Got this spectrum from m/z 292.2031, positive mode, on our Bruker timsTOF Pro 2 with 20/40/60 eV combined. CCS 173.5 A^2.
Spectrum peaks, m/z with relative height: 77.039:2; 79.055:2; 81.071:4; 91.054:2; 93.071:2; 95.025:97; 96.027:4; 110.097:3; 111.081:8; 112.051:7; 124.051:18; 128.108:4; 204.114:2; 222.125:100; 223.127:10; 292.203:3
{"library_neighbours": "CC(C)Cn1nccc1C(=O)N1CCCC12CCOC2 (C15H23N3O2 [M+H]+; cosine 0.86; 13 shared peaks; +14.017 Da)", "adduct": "[M+H]+", "formula": "C16H25N3O2", "fragments": "222.125 C11H16N3O2+, 124.051 C5H6N3O+, 95.025 C4H3N2O+", "rdbe": "6", "groups": "amide; pyrazole", "name": "2-[1-(pentan-3-yl)-1H-pyrazole-5-carbonyl]-7-oxa-2-azaspiro[3.5]nonane", "smiles": "CCC(CC)n1nccc1C(=O)N1CC2(CCOCC2)C1"}
